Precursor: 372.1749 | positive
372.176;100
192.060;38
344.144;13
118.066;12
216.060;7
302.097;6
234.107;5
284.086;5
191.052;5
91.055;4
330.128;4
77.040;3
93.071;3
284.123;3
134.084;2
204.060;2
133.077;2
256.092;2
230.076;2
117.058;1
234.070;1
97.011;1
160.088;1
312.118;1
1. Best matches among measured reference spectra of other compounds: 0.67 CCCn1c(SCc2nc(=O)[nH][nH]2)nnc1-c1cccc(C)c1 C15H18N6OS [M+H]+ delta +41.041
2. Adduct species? [M+H]+
3. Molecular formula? C20H25N3O2S
4. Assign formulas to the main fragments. 344.144 C18H22N3O2S+, 330.128 C17H20N3O2S+, 302.097 C15H16N3O2S+, 284.086 C15H14N3OS+, 234.107 C12H16N3S+, 216.060 C11H10N3S+, 192.060 C9H10N3S+, 91.055 C7H7+
5. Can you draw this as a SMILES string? CCCn1c(SCC2CC3(CCC3)C(=O)O2)nnc1-c1cccc(C)c1
6. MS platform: Bruker timsTOF Pro 2
7. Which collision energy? 20/40/60 eV combined
8. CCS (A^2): 186.5
